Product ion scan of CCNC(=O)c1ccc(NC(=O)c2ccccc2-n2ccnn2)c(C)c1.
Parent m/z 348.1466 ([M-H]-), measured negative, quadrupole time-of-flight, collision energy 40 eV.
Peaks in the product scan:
{"ions": [
  {"mz": 130.067, "intensity": 47, "label": "C9H8N-"},
  {"mz": 158.048, "intensity": 25},
  {"mz": 201.104, "intensity": 100},
  {"mz": 206.098, "intensity": 35},
  {"mz": 231.094, "intensity": 33},
  {"mz": 249.104, "intensity": 23, "label": "C16H13N2O-"},
  {"mz": 302.131, "intensity": 37},
  {"mz": 304.110, "intensity": 39}
]}
